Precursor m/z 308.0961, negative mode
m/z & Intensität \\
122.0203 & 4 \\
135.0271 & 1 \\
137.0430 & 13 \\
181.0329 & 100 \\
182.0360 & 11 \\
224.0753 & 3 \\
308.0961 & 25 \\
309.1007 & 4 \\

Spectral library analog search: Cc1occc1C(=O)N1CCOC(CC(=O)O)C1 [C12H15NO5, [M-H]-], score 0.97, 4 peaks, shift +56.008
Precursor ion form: [M-H]-
Formula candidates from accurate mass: C15H19NO4S (-0.3 ppm), C10H14F3N5O3 (-4.8 ppm), C13H16FN5OS (-8.4 ppm); 40 CHNOPSFCl formulas within 10 ppm
Which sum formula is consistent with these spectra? C15H19NO4S
Major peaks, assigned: 137.0430 C8H9S-; 122.0203 C7H6S-
Give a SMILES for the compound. Cc1ccsc1C1CC1C(=O)N1CCOC(CC(=O)O)C1
Compound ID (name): 2-{4-[2-(3-methylthiophen-2-yl)cyclopropanecarbonyl]morpholin-2-yl}acetic acid
Instrument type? Bruker timsTOF Pro 2
Collision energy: stepped 20/40/60 eV
CCS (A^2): 176.2
